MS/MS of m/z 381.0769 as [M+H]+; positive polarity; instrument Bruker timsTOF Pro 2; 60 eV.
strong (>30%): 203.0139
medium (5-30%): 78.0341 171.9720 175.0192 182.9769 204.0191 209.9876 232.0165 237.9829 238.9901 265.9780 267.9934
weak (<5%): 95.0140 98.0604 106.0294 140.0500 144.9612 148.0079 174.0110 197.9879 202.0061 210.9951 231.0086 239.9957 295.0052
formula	C18H18Cl2N2O3
smiles	CN(CC1CC(O)C1)C(=O)c1ccc(Oc2cccc(Cl)c2Cl)nc1
